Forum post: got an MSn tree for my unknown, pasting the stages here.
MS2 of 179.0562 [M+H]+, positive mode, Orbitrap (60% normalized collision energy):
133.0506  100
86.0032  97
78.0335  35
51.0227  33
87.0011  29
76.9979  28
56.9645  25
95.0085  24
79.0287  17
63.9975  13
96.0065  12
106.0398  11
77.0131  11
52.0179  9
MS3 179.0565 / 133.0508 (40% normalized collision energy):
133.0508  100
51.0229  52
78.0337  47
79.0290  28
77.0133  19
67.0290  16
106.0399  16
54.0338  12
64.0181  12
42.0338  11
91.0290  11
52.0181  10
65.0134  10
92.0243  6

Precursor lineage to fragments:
C7H7N4O2+, minus CH2O2 gives C6H5N4+
1. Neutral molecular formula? C7H6N4O2
2. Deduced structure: Cn1ncc2c(C(=O)O)ncnc21
3. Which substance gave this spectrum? 1-METHYL-1H-PYRAZOLO[3,4-D]PYRIMIDINE-4-CARBOXYLIC ACID
